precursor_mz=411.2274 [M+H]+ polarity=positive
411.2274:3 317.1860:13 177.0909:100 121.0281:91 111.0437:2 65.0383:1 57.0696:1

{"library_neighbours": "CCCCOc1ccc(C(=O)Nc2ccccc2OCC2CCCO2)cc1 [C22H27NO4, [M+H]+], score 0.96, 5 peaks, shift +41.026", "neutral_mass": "410.2206", "formula": "C24H30N2O4", "precursor_ion": "C24H31N2O4+", "fragments": "317.1860 C18H25N2O3+, 177.0909 C11H13O2+, 121.0281 C7H5O2+", "smiles": "CCCCOc1ccc(C(=O)NCC2CCN(C(=O)Oc3ccccc3)CC2)cc1", "instrument": "Orbitrap ID-X", "collision_energy": "NCE 15/20/60 merged"}
